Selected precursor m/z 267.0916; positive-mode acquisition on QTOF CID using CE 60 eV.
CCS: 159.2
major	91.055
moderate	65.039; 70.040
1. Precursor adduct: [M+H]+
2. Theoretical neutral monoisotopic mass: 266.0837
3. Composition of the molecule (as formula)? C11H14N4O2S
4. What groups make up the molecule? sulfonamide; benzene ring
5. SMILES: Cc1ccc(S(=O)(=O)NCCn2cncn2)cc1
